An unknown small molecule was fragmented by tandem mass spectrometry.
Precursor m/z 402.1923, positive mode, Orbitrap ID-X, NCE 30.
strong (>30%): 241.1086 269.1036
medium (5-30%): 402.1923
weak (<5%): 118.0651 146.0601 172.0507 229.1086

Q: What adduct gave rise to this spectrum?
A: [M+H]+
Q: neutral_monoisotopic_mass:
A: 401.1852
Q: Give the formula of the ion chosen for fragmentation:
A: C23H24N5O2+
Q: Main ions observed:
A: 269.1036 C14H13N4O2+; 241.1086 C13H13N4O+; 229.1086 C12H13N4O+
Q: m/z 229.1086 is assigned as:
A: C12H13N4O+
Q: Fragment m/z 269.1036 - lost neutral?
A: C9H11N
Q: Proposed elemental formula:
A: C23H23N5O2
Q: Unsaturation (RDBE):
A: 15
Q: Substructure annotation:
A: amide; benzene ring
Q: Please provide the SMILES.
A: CCCc1nnc2c(=O)n(CC(=O)N3CCCc4ccccc43)c3ccccc3n12
